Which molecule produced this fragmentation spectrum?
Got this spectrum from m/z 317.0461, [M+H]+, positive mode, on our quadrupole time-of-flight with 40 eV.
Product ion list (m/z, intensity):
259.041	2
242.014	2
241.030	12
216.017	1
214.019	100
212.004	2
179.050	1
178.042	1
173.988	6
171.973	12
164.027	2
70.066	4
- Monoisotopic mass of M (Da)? 316.0381
- Which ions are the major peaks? 241.030 C11H11Cl2N2+; 214.019 C10H10Cl2N+; 173.988 C7H6Cl2N+; 171.973 C7H4Cl2N+; 70.066 C4H8N+
- Write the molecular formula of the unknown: C13H14Cl2N2O3
- Calculate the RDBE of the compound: 7
- Annotation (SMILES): O=C(CO)NC1CCCN(c2ccc(Cl)cc2Cl)C1=O
